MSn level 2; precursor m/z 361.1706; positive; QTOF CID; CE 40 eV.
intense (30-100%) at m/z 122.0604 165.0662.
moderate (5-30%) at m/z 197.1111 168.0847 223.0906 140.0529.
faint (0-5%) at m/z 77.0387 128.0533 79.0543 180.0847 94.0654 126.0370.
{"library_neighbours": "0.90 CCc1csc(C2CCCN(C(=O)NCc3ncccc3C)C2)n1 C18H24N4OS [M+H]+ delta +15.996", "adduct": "[M+H]+", "formula": "C18H24N4O2S", "fragments": "223.0906 C11H15N2OS+, 197.1111 C10H17N2S+, 168.0847 C9H14NS+, 165.0662 C8H9N2O2+, 122.0604 C7H8NO+", "rdbe": "9", "smiles": "CCc1csc(C2CCCN(C(=O)NCc3cccc(OC)n3)C2)n1", "name": "3-(4-ethyl-1,3-thiazol-2-yl)-N-[(6-methoxypyridin-2-yl)methyl]piperidine-1-carboxamide"}
